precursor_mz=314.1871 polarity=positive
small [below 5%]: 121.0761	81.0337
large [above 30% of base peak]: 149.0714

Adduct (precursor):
[M+H]+
Formulas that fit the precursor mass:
C18H23N3O2 (+2.5 ppm), C11H20FN9O (+7.5 ppm), C15H24F5N (-9.8 ppm); 25 CHNOPSFCl formulas within 10 ppm
Elemental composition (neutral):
C18H23N3O2
Can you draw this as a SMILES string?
Cc1ccc(NC(=O)N2CCCCCC2c2ccco2)c(C)n1
Can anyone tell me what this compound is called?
N-(2,6-dimethylpyridin-3-yl)-2-(furan-2-yl)azepane-1-carboxamide
Which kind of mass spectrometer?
Bruker timsTOF Pro 2
CE:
40 eV
CCS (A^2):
177.2
